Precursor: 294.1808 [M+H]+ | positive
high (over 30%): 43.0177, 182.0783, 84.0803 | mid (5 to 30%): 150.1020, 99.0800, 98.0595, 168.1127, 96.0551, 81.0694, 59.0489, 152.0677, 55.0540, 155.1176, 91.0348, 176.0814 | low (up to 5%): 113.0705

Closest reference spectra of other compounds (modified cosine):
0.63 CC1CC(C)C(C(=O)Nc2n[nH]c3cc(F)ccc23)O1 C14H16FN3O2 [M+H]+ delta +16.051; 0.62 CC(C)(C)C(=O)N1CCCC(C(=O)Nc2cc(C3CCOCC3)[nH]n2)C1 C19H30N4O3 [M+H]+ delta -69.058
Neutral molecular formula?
C15H23N3O3
For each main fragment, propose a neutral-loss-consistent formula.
150.1020 C8H12N3+, 99.0800 C6H11O+, 98.0595 C5H8NO+, 84.0803 C5H10N+, 43.0177 C2H3O+
Please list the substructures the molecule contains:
amide, pyrazole
State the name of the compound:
3,5-dimethyl-N-[5-(oxan-3-yl)-1H-pyrazol-3-yl]oxolane-2-carboxamide
Give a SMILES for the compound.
CC1CC(C)C(C(=O)Nc2cc(C3CCCOC3)[nH]n2)O1
MS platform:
Orbitrap ID-X
Collision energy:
60% (normalized)
